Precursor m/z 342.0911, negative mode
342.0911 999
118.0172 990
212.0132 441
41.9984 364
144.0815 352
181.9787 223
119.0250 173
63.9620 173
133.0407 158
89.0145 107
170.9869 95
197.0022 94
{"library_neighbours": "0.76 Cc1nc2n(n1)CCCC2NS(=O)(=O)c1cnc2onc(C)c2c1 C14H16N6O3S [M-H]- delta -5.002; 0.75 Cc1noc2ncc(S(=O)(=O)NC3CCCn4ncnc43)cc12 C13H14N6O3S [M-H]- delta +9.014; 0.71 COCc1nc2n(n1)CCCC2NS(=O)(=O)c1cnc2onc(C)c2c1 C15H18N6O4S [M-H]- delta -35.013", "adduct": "[M-H]-", "formula": "C17H17N3O3S", "smiles": "Cc1ccc2c(c1)CCC2NS(=O)(=O)c1cnc2onc(C)c2c1", "instrument": "Orbitrap ID-X, MSn scans merged into one pseudo-MS2", "collision_energy": "stepped or merged NCE 20/30/40/60"}
